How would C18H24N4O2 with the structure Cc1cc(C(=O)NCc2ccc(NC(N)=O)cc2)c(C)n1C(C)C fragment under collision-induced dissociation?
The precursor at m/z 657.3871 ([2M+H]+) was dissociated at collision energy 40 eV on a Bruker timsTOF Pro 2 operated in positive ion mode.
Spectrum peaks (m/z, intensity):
329.1967:100% [C18H25N4O2+]; 286.1894:2% [C17H24N3O+]; 193.1355:7% [C11H17N2O+]; 181.1347:38% [C10H17N2O+]; 165.1044:2%; 164.1074:63% [C10H14NO+]; 149.0711:64% [C8H9N2O+]; 138.1281:24% [C9H16N+]; 106.0650:5% [C7H8N+]
